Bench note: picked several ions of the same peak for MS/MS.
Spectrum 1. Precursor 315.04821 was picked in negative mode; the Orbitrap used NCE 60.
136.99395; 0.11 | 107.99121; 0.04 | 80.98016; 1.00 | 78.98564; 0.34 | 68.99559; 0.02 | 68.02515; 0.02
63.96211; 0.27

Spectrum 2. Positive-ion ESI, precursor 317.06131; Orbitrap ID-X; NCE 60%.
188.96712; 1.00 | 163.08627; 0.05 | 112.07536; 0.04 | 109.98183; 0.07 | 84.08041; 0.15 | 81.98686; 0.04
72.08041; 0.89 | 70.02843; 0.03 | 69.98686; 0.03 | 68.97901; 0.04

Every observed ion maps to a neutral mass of 316.0555 from 315.04821 as [M-H]-, 316.0540 from 317.06131 as [M+H]+.
{"formula": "C12H16N2O4S2", "fragments": "from the [M+H]+ precursor, 188.96712 C6H5O3S2+; 109.98183 C5H2OS+; 84.08041 C5H10N+; 81.98686 C4H2S+; 72.08041 C4H10N+", "smiles": "C1CCCN1C(=O)CNC(=O)c1csc(S(C)(=O)=O)c1"}
